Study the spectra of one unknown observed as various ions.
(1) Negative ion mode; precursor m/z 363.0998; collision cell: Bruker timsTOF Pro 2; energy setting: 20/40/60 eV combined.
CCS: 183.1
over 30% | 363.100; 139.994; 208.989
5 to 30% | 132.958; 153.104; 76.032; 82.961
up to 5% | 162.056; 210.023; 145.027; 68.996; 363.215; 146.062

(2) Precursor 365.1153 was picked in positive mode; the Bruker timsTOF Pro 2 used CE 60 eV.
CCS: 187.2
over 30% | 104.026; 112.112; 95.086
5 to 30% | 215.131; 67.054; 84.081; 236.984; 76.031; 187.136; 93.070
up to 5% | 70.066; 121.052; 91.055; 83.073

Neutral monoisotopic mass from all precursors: 364.1071 from 363.0998 as [M-H]-; 364.1080 from 365.1153 as [M+H]+.
FORMULA: C15H19F3N2O3S
FRAGMENTS: from the [M+H]+ precursor, 215.131 C14H17NO+, 112.112 C7H14N+, 104.026 C7H4O+, 95.086 C7H11+, 67.054 C5H7+
SMILES: c1cc(S(=O)(=O)C(F)(F)F)ccc1C(=O)N1CCCCC1C(C)N
NAME: 1-[1-(4-trifluoromethanesulfonylbenzoyl)piperidin-2-yl]ethan-1-amine
